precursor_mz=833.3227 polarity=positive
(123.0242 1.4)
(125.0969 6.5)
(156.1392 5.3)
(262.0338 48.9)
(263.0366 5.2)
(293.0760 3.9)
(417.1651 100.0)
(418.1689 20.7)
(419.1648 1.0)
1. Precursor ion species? [2M+H]+
2. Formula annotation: C22H25FN2O3S
3. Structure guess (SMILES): Cc1cc(NC(=O)c2cccc(F)c2)sc1C(=O)N(C)C1C2CCOC2C1(C)C
4. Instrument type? Bruker timsTOF Pro 2
5. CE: 20/40/60 eV combined
6. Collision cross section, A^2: 286.9
